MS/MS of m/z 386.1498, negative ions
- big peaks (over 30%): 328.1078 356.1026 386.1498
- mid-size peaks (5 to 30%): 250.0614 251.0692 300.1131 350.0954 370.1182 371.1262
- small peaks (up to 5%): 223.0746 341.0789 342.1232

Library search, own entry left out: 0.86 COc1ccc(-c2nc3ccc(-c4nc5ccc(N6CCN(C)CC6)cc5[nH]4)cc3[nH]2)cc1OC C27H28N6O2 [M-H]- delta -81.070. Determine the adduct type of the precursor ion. [M-H]-. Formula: C23H21N3O3. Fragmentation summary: 371.1262 C22H17N3O3-, 370.1182 C22H16N3O3-, 356.1026 C21H14N3O3-, 342.1232 C21H16N3O2-, 328.1078 C20H14N3O2-. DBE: 15. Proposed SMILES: COc1cc2ncnc(Nc3ccc(Oc4ccccc4)cc3C)c2cc1OC. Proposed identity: APS-2-79. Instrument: Orbitrap ID-X, MSn scans merged into one pseudo-MS2. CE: merged NCE 20/40/45/60.
